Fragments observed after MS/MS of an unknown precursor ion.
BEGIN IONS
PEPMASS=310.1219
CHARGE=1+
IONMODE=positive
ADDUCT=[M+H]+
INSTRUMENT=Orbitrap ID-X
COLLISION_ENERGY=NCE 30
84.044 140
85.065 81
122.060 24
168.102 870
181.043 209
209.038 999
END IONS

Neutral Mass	309.1147
Precursor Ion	C14H20N3O3S+
Fragments	209.038 C9H9N2O2S+, 181.043 C8H9N2OS+, 168.102 C9H14NO2+, 85.065 C5H9O+, 84.044 C4H6NO+
Formula	C14H19N3O3S
Smiles	Cc1cnc2n(c1=O)C(CC(=O)NCC1CCCO1)CS2
